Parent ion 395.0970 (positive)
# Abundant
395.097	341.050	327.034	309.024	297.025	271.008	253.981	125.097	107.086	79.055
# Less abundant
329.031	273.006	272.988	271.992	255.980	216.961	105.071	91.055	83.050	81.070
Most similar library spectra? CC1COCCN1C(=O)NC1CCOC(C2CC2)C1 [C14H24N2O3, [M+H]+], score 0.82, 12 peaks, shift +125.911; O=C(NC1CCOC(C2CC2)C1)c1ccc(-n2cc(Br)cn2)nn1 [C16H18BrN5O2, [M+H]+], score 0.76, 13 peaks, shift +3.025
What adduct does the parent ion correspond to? [M+H]+
Give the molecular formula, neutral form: C18H23BrN2O3
Fragment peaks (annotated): 341.050 C14H18BrN2O3+, 327.034 C13H16BrN2O3+, 309.024 C13H14BrN2O2+, 271.008 C10H12BrN2O2+, 253.981 C10H9BrNO2+, 125.097 C8H13O+, 107.086 C8H11+, 79.055 C6H7+
Resolved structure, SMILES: O=C(NC1CCOC(C2CC2)C1)c1cc(Br)cnc1OCC1CC1
Instrument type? Bruker timsTOF Pro 2
Energy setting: 20 eV
CCS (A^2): 188.3
